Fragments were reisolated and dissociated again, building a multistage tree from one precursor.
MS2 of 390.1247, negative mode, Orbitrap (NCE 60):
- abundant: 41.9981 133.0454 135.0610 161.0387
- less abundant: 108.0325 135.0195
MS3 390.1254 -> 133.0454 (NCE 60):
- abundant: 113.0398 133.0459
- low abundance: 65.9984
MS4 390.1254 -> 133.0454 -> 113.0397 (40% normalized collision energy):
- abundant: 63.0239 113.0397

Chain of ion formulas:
C22H17FN3O3- -(C13H11N3O3)-> C9H6F- -(FH)-> C9H5-
Which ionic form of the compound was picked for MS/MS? [M-H]-. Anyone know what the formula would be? C22H18FN3O3. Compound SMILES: c1cc(Oc2cccc(C(N)=O)c2)ncc1NC(=O)C1CC1c1ccc(F)cc1. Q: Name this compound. 3-({5-[(1R,2R)-2-(4-fluorophenyl)cyclopropaneamido]pyridin-2-yl}oxy)benzamide.
